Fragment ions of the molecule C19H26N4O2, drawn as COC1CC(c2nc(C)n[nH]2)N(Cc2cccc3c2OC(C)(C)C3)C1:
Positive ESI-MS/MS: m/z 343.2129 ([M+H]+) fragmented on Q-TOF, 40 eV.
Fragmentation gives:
91.055 : 60
119.050 : 301
133.102 : 22
149.083 : 26
161.097 : 999
CCS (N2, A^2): 180.1
